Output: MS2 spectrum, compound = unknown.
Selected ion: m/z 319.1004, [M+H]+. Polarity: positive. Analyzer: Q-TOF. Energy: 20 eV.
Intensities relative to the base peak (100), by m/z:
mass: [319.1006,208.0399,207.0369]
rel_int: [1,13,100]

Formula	C15H12F2N4O2
Smiles	Cc1cc(CNC(=O)c2c[nH]nc2-c2c(F)cccc2F)no1
